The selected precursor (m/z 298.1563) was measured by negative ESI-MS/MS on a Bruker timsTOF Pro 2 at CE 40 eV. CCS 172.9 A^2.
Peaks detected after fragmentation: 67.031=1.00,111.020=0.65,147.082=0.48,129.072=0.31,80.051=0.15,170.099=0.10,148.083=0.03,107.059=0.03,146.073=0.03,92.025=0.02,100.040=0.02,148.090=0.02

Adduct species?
[M-H]-
Loss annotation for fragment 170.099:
C5H8N2O2
Elemental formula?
C17H21N3O2
Structure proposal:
Cc1ccc(C)c(C2CN(C(=O)c3cc[nH]n3)C(C)CO2)c1
